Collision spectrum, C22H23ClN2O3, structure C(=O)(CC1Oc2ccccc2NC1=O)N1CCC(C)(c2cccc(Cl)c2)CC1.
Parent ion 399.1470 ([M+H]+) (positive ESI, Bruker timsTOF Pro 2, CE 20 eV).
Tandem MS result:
399.1473 (I=1000) (C22H24ClN2O3+)
210.1047 (I=767) (C12H17ClN+)
190.0501 (I=305) (C10H8NO3+)
148.0395 (I=45) (C8H6NO2+)
199.1233 (I=43) (C13H15N2+)
